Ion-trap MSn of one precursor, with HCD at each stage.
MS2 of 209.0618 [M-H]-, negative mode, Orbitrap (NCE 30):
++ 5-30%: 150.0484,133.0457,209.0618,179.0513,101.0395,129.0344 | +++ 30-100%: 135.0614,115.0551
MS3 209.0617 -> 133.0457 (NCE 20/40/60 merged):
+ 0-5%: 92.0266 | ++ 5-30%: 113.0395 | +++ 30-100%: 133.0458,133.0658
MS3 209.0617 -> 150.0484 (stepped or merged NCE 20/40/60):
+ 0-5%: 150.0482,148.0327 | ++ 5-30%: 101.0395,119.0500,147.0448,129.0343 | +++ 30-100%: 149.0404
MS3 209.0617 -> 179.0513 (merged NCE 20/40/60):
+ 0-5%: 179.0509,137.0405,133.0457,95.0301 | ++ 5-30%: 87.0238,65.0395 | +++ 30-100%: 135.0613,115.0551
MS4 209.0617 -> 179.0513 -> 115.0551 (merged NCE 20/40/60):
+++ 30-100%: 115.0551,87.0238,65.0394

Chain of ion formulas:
C11H10FO3- -(C2H4O3)-> C9H6F-
C11H10FO3- -(C2H3O2)-> C9H7FO-
C11H10FO3- -(CH2O)-> C10H8FO2- -(CHFO2)-> C9H7-
- Which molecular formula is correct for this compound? C11H11FO3
- Write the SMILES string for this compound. COc1cc(C2CC2C(=O)O)ccc1F
